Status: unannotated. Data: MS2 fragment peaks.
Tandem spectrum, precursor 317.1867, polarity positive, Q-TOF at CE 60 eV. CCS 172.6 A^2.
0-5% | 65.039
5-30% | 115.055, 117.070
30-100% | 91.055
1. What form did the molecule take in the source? [M+H]+
2. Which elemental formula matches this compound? C18H24N2O3
3. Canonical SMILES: c1ccccc1CC1(C(=O)NC2CCN(C(=O)OC)C2)CCC1
